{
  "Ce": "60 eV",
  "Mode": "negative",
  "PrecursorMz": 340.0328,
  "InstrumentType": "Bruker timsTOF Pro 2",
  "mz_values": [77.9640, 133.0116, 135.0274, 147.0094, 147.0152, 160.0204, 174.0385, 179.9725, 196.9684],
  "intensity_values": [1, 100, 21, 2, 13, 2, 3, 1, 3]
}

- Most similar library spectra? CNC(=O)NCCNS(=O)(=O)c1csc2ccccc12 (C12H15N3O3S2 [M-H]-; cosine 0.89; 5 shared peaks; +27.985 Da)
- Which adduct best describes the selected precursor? [M-H]-
- Formula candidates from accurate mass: C14H15NO5S2 (+2.7 ppm), C12H12ClF4N3S (+7.1 ppm), C9H13F2N5O3S2 (-8.0 ppm), C15H11F3NO3P (-8.2 ppm), C8H11F4NO9 (+9.0 ppm); 109 CHNOPSFCl formulas within 10 ppm
- Predicted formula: C14H15NO5S2
- Assign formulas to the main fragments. 135.0274 C8H7S-; 133.0116 C8H5S-
- What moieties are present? carboxylic acid; sulfonamide; benzene ring; morpholine; thiophene
- Structure, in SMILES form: O=C(O)CC1COCCN1S(=O)(=O)c1csc2ccccc12
- Compound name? 2-[4-(1-benzothiophene-3-sulfonyl)morpholin-3-yl]acetic acid
